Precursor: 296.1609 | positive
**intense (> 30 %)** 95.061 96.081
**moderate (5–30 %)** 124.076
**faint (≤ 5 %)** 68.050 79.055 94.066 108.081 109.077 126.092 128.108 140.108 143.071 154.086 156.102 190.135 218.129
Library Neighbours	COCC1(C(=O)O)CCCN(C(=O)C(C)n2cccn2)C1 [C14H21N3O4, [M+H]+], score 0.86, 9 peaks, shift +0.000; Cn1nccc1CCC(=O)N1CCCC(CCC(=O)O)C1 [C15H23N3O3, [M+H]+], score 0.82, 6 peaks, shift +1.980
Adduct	[M+H]+
Neutral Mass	295.1532
Candidate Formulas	C14H27ClFNS (-0.2 ppm), C14H21N3O4 (+1.4 ppm), C12H23F2N3OS (+2.1 ppm), C14H22ClN5 (-9.3 ppm); 19 CHNOPSFCl formulas within 10 ppm
Formula	C14H21N3O4
Precursor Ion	C14H22N3O4+
Smiles	COCC1(C(=O)O)CCCN(C(=O)Cn2cc(C)cn2)C1
Instrument	Bruker timsTOF Pro 2
Collision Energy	40 eV
Ccs	166.9
